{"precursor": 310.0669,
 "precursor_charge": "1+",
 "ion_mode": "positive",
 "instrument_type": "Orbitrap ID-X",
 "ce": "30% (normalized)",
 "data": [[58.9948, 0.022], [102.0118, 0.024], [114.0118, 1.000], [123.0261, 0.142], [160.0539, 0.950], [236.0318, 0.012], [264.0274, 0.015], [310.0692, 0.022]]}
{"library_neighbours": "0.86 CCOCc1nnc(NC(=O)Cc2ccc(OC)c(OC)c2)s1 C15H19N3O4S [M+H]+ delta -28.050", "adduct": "[M+H]+", "neutral_mass": "309.0606", "candidate_formulas": "C9H11F3N5O2P (-2.0 ppm), C13H15N3O2S2 (-3.1 ppm), C9H12FN3O8 (-3.9 ppm), C13H7N7O3 (-4.6 ppm); 33 CHNOPSFCl formulas within 5 ppm", "formula": "C13H15N3O2S2", "fragments": "160.0539 C5H10N3OS+; 123.0261 C7H7S+; 114.0118 C3H4N3S+", "groups": "amide; thioether; benzene ring", "smiles": "CCOCc1nnc(NC(=O)CSc2ccccc2)s1"}
